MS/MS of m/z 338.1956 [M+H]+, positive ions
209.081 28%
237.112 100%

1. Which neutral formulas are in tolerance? C12H28N5O4P (+1.3 ppm), C18H27NO5 (-1.8 ppm), C19H31NS2 (-4.4 ppm); 9 CHNOPSFCl formulas within 5 ppm
2. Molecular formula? C18H27NO5
3. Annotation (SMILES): CCOc1cc(C(=O)NCC2CCCO2)cc(OCC)c1OCC
4. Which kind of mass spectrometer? Orbitrap ID-X
5. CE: NCE 30%
